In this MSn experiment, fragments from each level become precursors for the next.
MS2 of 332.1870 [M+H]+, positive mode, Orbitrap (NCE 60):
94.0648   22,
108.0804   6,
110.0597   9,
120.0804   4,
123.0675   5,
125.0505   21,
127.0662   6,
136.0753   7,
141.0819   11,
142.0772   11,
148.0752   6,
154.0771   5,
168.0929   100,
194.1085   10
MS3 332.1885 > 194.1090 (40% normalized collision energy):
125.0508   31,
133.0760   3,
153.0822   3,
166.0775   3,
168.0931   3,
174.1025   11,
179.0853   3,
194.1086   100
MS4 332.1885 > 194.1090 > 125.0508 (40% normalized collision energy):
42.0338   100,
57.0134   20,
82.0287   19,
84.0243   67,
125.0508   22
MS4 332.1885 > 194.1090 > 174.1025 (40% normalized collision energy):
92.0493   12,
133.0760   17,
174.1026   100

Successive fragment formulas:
C17H23FN5O+ -(C7H10N2O)-> C10H13FN3+ -(C4H7N)-> C6H6FN2+
C17H23FN5O+ -(C7H10N2O)-> C10H13FN3+ -(FH)-> C10H12N3+
{"formula": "C17H22FN5O", "smiles": "Cc1nc(C)c(F)c(N2CCN(Cc3ccn(C)c(=O)c3)CC2)n1"}
